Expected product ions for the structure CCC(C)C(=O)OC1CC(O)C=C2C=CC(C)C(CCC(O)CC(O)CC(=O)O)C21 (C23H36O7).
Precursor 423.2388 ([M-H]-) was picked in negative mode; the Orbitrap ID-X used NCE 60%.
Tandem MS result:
[59.0134, 96%] C2H3O2-;[85.0291, 12%] C4H5O2-;[101.0603, 100%] C5H9O2-
